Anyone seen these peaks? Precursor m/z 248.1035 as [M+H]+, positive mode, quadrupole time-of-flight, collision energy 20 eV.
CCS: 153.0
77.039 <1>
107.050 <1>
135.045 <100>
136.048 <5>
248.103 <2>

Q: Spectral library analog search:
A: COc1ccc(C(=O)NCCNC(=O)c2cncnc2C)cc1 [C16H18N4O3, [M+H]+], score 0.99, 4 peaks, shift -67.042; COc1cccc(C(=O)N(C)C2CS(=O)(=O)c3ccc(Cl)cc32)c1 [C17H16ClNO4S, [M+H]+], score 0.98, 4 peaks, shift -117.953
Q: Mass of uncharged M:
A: 247.0957
Q: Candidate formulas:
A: C7H16F3N3OS (-1.6 ppm), C12H13N3O3 (+2.2 ppm), C10H15F2N3S (+3.0 ppm), C8H17F3NO2P (+5.4 ppm), C10H10FN7 (-7.9 ppm); 14 CHNOPSFCl formulas within 10 ppm
Q: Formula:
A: C12H13N3O3
Q: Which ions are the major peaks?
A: 135.045 C8H7O2+
Q: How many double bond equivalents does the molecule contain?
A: 8
Q: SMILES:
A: CCc1nonc1NC(=O)c1ccc(OC)cc1
